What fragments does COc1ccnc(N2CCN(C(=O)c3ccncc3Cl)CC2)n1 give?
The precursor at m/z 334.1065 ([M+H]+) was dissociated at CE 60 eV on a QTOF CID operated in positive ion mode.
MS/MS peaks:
**large** 84.984 111.995 139.990
**medium** 76.018 109.040
**small** 83.061 93.045 126.067 152.083
Ion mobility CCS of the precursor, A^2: 176.2
